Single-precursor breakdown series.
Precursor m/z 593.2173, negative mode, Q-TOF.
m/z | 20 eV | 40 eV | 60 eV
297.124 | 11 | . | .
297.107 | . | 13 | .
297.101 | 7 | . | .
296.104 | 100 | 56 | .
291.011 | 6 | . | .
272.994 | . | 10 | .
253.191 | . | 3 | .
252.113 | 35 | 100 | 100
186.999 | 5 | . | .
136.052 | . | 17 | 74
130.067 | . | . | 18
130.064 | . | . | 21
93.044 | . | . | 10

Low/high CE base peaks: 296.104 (C16H14N3O3-) / 252.113 (C15H14N3O-).
adduct: [2M-H]-
formula: C16H15N3O3
smiles: Cc1cnc(C(=O)NC2CC(C(=O)O)c3ccccc32)cn1
